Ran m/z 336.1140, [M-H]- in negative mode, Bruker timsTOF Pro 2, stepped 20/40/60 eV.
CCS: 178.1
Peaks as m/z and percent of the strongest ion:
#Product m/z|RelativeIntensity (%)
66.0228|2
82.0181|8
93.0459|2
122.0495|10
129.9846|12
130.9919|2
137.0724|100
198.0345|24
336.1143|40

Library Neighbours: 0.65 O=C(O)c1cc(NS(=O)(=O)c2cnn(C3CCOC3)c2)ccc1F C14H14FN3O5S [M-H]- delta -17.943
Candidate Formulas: C14H19N5O3S (+1.2 ppm), C13H24ClN3O3S (-4.2 ppm), C11H23N5O3S2 (-8.8 ppm); 60 CHNOPSFCl formulas within 10 ppm
Formula: C14H19N5O3S
Smiles: CN(C)c1ncccc1OC1CCN(S(=O)(=O)c2c[nH]cn2)C1
Name: 3-{[1-(1H-imidazole-4-sulfonyl)pyrrolidin-3-yl]oxy}-N,N-dimethylpyridin-2-amine
